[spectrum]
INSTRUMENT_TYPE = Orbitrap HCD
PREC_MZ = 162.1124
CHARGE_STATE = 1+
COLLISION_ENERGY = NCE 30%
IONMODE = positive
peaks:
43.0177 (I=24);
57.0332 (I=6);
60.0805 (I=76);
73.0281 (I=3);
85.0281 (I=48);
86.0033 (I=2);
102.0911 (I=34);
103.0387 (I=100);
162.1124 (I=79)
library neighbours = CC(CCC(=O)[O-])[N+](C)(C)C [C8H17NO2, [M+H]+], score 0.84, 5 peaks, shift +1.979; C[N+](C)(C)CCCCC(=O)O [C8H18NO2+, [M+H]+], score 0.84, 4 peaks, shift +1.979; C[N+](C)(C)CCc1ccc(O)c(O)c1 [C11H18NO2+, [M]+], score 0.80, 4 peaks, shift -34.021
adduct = [M]+
formula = C7H16NO3+
neutral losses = C3H9N (trimethylamine) to 103.0387; C2H4O2 (acetic acid) to 102.0911
diagnostic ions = 85.0281 = acylcarnitine marker; 60.0805 = protonated trimethylamine
class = Organic nitrogen compounds > Organonitrogen compounds > Quaternary ammonium salts
np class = Fatty acids / Fatty esters
groups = carboxylic acid, alcohol, quaternary ammonium
smiles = OC(=O)CC(O)C[N+](C)(C)C
name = L-carnitine
reported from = Homo sapiens, Caenorhabditis elegans
